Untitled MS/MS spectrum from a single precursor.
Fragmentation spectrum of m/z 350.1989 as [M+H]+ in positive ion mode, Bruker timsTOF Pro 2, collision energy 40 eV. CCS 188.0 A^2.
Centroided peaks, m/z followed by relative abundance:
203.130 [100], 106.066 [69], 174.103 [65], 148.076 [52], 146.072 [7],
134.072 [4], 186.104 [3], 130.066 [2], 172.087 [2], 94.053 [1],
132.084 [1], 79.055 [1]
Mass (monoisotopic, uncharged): 349.1903. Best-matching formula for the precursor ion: C20H24N5O+. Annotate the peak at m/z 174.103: C10H12N3+. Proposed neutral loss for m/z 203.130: C9H9NO. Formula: C20H23N5O. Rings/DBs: 12. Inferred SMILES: C(C)(=O)Nc1ccccc1CN1CCCC(c2nnc3ccccn23)C1.
